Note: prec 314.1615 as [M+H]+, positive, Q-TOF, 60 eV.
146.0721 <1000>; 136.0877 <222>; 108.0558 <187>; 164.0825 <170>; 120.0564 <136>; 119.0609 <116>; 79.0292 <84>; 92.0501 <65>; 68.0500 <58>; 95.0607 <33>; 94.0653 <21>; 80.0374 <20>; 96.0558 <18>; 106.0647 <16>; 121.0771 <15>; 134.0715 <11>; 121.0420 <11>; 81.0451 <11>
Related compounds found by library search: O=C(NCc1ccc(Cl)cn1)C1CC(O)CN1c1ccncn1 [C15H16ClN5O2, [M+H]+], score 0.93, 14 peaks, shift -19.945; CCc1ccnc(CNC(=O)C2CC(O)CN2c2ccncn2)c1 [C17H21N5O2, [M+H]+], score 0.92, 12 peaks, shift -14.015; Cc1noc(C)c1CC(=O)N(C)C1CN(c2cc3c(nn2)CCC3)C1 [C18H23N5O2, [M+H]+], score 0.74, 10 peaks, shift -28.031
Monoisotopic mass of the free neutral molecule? 313.1539
Formula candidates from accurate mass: C16H19N5O2 (+1.1 ppm), C15H23NO6 (+5.4 ppm), C8H24ClN9S (-6.9 ppm); 26 CHNOPSFCl formulas within 10 ppm
Neutral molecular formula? C16H19N5O2
Fragmentation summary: 146.0721 C8H8N3+, 136.0877 C7H10N3+, 108.0558 C5H6N3+
Top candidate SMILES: Cc1ccnc(CNC(=O)C2CC(O)CN2c2ccncn2)c1
